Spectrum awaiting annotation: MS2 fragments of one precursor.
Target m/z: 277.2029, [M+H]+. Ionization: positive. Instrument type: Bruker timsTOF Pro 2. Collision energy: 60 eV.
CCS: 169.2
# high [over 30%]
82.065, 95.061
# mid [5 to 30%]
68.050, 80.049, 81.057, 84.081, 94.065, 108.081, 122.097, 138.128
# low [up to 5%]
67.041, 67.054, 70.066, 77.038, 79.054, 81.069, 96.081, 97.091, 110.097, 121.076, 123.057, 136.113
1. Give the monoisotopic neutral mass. 276.1950
2. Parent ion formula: C15H25N4O+
3. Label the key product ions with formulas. 122.097 C8H12N+, 108.081 C7H10N+, 95.061 C5H7N2+, 94.065 C6H8N+, 84.081 C5H10N+, 82.065 C5H8N+, 80.049 C5H6N+, 68.050 C4H6N+
4. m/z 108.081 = C7H10N+
5. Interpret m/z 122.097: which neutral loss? C7H13N3O
6. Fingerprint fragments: 84.081 = tetrahydropyridinium (piperidine type)
7. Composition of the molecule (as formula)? C15H24N4O
8. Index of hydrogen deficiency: 6
9. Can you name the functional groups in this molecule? amide, tertiary amine, piperidine, pyrazole
10. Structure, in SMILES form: C=C(C)CN1CCC(NC(=O)Cc2cnn(C)c2)CC1
